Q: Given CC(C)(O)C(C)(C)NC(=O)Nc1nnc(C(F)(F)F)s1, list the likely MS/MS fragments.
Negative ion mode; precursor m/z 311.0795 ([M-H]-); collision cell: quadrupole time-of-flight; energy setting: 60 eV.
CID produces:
**Mid [5-30%]** 68.996 [CF3-] 126.971
**High [30-100%]** 72.986 109.002 112.968 167.985 [C3HF3N3S-]
